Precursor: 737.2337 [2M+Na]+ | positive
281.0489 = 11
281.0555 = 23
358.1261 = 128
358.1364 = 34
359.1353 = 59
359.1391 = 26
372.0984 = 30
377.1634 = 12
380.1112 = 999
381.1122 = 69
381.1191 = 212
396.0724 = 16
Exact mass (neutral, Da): 357.1212. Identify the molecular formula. C19H19NO6. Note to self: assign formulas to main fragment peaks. 380.1112 C19H19NNaO6+. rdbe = 11. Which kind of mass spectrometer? Bruker timsTOF Pro 2. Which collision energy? 20 eV. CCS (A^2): 249.4.
